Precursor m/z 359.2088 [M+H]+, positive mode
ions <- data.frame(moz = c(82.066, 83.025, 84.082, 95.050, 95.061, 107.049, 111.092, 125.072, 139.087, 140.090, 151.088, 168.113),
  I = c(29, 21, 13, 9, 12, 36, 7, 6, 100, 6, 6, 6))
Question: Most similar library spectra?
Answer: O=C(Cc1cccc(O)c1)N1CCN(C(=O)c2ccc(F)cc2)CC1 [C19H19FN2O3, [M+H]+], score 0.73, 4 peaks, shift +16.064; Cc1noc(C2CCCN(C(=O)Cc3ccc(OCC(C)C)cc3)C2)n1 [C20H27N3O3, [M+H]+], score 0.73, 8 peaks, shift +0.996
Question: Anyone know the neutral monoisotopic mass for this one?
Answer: 358.2005
Question: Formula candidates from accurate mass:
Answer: C16H27FN4O4 (-0.3 ppm), C12H26N10OS (+1.0 ppm), C16H33ClF2N2S (-1.6 ppm), C19H26N4O3 (+2.9 ppm), C15H30F3N2O2P (+5.1 ppm); 44 CHNOPSFCl formulas within 10 ppm
Question: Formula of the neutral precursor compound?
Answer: C19H26N4O3
Question: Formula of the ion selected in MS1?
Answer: C19H27N4O3+
Question: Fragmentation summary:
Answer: 139.087 C7H11N2O+; 111.092 C6H11N2+; 107.049 C7H7O+; 95.061 C5H7N2+; 95.050 C6H7O+; 84.082 C5H10N+; 83.025 C3H3N2O+; 82.066 C5H8N+
Question: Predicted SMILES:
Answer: Cc1noc(C2CCCN(C(=O)NC(C)CCc3ccc(O)cc3)C2)n1
Question: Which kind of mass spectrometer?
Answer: Bruker timsTOF Pro 2
Question: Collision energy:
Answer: 60 eV
Question: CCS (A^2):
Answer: 179.7
